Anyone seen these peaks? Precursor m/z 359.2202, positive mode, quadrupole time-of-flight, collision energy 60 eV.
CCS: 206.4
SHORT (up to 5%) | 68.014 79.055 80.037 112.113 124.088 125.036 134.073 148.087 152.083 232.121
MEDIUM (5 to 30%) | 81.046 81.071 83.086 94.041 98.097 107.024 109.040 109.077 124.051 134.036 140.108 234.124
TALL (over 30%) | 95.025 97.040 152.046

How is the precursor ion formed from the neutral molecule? [M+H]+. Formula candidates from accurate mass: C18H26N6O2 (+3.3 ppm), C13H27ClN10 (+5.7 ppm), C12H31ClN6O4 (+9.5 ppm); 41 CHNOPSFCl formulas within 10 ppm. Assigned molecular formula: C18H26N6O2. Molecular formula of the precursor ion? C18H27N6O2+. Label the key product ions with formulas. 152.046 C6H6N3O2+; 97.040 C4H5N2O+; 95.025 C4H3N2O+; 94.041 C4H4N3+; 81.046 C4H5N2+. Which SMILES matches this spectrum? CCc1nn(C)cc1NC(=O)c1cnn(CC(=O)NC2CCCCC2)c1.
